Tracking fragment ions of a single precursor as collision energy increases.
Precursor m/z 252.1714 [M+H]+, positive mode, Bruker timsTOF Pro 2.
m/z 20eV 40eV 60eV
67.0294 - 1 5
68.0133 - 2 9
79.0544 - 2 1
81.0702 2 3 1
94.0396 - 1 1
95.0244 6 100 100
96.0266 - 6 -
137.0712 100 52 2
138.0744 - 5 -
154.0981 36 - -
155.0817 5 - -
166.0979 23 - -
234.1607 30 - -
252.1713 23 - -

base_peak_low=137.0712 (C7H9N2O+); base_peak_high=95.0244 (C4H3N2O+)
{"formula": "C13H21N3O2", "name": "N-{[(1R,2S)-2-hydroxycyclopentyl]methyl}-1-(propan-2-yl)-1H-imidazole-4-carboxamide", "smiles": "C1(CNC(=O)c2cn(C(C)C)cn2)CCCC1O"}
